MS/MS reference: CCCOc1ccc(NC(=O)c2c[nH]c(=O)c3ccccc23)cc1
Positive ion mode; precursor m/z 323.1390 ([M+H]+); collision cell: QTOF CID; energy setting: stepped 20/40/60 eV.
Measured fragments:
mzs: [323.1391,281.0919,172.0399,152.1075,146.0608,144.0451,128.0497,117.0340,116.0499,110.0608,109.0526,108.0459,93.0342,92.0503,89.0391]
intensities: [63,6,100,14,13,26,5,5,5,31,3,3,7,4,31]
annotation: ["C19H19N2O3+","C16H13N2O3+","C10H6NO2+","C9H14NO+","C9H8NO+","C9H6NO+","C9H6N+","C8H5O+","C8H6N+","C6H8NO+","C6H7NO+","C6H6NO+","C6H5O+","C6H6N+","C7H5+"]
CCS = 184.0
